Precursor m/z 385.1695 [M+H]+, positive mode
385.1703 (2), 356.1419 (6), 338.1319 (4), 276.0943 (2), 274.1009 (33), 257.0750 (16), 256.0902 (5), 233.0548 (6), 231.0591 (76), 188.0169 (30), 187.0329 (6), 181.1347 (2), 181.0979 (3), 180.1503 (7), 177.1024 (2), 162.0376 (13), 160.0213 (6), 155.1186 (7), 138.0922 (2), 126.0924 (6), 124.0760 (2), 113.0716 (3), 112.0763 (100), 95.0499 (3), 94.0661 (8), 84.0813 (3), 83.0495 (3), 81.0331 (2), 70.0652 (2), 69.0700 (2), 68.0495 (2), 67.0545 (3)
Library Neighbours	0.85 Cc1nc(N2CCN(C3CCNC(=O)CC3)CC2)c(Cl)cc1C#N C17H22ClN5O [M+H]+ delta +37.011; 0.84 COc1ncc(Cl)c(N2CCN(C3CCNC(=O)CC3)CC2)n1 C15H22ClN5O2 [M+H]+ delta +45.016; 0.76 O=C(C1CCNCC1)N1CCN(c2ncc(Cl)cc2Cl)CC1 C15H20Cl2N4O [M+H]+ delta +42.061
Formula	C20H24N4O2S
Fragments	274.1009 C14H16N3OS+; 231.0591 C12H11N2OS+; 112.0763 C6H10NO+
Smiles	O=C1CCC(N2CCN(C(=O)c3nc(-c4ccccc4)cs3)CC2)CCN1
Name	5-[4-(4-phenyl-1,3-thiazole-2-carbonyl)piperazin-1-yl]azepan-2-one
Instrument	Bruker timsTOF Pro 2
Collision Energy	40 eV
Ccs	186.5
